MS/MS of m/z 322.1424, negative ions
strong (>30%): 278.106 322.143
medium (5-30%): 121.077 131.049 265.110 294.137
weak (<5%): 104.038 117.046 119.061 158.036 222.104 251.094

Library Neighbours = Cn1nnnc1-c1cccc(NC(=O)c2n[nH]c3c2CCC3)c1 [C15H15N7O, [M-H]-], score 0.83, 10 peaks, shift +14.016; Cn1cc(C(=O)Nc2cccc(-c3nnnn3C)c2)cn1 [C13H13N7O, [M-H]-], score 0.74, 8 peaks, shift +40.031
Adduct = [M-H]-
Candidate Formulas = C16H17N7O (+0.7 ppm), C15H27ClFNOS (+3.4 ppm), C14H27FNO2PS (+3.9 ppm), C12H23ClFN5O2 (-8.5 ppm); 34 CHNOPSFCl formulas within 10 ppm
Formula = C16H17N7O
Precursor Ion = C16H16N7O-
Groups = amide, benzene ring, pyrazole
Smiles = Cn1nnnc1-c1cccc(NC(=O)c2[nH]nc3c2CCCC3)c1
Instrument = Bruker timsTOF Pro 2
Collision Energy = stepped 20/40/60 eV
Ccs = 181.4
